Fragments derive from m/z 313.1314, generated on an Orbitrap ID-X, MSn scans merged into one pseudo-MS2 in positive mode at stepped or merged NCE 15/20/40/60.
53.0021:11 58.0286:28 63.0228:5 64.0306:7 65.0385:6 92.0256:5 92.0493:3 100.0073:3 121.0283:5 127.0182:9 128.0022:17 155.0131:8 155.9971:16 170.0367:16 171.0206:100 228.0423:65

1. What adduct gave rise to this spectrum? [M+H]+
2. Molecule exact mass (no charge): 312.1241
3. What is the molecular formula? C15H21ClN2O3
4. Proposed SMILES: COc1cc(CNC2CCCC2)cc(Cl)c1OCC(N)=O
